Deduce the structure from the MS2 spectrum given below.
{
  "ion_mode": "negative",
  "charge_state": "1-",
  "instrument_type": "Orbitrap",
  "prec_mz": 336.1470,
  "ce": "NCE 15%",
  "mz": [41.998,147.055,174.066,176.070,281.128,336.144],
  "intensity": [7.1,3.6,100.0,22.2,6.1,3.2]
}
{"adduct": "[M-H]-", "formula": "C18H19N5O2", "smiles": "O=C(NC(CO)Cc1ccccc1)C(c1ccccc1)n1cnnn1"}
